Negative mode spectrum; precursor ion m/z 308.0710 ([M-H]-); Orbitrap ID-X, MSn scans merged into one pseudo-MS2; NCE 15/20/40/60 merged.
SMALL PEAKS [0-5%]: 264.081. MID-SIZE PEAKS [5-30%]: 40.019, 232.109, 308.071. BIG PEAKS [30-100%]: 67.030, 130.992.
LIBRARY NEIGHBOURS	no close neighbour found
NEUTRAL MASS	309.0783
CANDIDATE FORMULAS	C13H15N3O4S (-0.2 ppm), C13H21ClFNS2 (-1.7 ppm), C9H18ClF2NO6 (-2.6 ppm); 28 CHNOPSFCl formulas within 5 ppm
FORMULA	C13H15N3O4S
RDBE	8
SMILES	CC(C)(C(=O)O)c1ccc(NS(=O)(=O)c2cnc[nH]2)cc1
NAME	2-[4-(1H-imidazole-4-sulfonamido)phenyl]-2-methylpropanoic acid
